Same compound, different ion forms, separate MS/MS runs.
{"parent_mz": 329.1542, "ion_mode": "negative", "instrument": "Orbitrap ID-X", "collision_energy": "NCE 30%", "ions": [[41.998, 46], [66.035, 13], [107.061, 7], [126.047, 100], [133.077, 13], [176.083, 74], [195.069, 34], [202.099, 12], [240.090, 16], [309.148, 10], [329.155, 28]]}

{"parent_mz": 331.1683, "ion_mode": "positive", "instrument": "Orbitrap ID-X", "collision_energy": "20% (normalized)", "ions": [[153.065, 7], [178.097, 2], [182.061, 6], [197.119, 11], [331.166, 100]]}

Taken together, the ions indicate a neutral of 330.1615 from 329.1542 as [M-H]-; 330.1610 from 331.1683 as [M+H]+.
{"formula": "C16H19FN6O", "fragments": "from the [M+H]+ precursor, 197.119 C9H14FN4+", "smiles": "Cc1ncnc(N2CCN(C(=O)c3cc(C4CC4)[nH]n3)CC2)c1F"}
